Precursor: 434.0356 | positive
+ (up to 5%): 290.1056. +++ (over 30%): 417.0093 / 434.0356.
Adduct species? [M+H]+. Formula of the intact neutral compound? C18H16IN3O2. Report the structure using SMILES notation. c1(OC)cccc(Nc2c(C(N)=O)cnc3c(C)cc(I)cc23)c1. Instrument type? Orbitrap ID-X. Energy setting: NCE 20.
